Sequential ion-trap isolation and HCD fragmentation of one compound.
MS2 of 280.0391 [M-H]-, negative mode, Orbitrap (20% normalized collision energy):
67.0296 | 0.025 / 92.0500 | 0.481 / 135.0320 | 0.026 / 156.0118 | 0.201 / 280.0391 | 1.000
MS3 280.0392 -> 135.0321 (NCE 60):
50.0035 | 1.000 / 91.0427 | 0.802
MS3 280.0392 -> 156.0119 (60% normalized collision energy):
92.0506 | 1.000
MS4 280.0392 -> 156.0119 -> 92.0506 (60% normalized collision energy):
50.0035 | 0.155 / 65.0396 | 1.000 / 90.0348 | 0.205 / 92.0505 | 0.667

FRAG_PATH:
C11H10N3O4S- -(C4H5N2O2S)-> C7H5NO2-
C11H10N3O4S- -(C5H4N2O2)-> C6H6NO2S- -(O2S)-> C6H6N-
Question: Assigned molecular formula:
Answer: C11H11N3O4S
Question: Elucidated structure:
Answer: Cn1ccc(S(=O)(=O)Nc2cccc(C(=O)O)c2)n1
